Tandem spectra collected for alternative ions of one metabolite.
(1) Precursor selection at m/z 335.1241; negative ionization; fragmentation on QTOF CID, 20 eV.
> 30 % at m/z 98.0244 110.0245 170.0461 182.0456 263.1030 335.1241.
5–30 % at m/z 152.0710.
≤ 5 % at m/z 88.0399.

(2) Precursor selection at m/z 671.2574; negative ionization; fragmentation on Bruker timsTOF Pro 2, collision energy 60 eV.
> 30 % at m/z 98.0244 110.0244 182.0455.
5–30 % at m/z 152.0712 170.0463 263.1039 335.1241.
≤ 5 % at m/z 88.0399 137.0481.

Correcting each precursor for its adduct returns 336.1314 from 335.1241 as [M-H]-, 336.1323 from 671.2574 as [2M-H]-.
{"formula": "C16H20N2O6", "fragments": "from the [2M-H]- precursor, 263.1039 C13H15N2O4-; 182.0455 C8H8NO4-; 152.0712 C8H10NO2-; 110.0244 C5H4NO2-; 98.0244 C4H4NO2-", "smiles": "C(=O)(O)CCNC(=O)C1CC(=O)N(c2cc(OC)cc(OC)c2)C1"}
